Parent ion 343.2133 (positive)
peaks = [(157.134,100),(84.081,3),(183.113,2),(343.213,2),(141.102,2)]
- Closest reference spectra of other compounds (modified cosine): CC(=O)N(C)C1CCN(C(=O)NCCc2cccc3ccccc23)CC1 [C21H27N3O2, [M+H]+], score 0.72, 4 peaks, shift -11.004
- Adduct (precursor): [M+H]+
- Which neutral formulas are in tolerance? C12H26N10S (-0.7 ppm), C19H26N4O2 (+1.3 ppm), C17H31N2O3P (-3.5 ppm); 16 CHNOPSFCl formulas within 5 ppm
- Give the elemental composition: C19H26N4O2
- Annotated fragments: 157.134 C8H17N2O+, 84.081 C5H10N+
- List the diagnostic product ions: 84.081 = tetrahydropyridinium (piperidine type)
- Molecular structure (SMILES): CC(=O)N(C)C1CCN(C(=O)NCCc2cccc3[nH]ccc23)CC1
- Instrument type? Orbitrap ID-X
- Which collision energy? 15% (normalized)
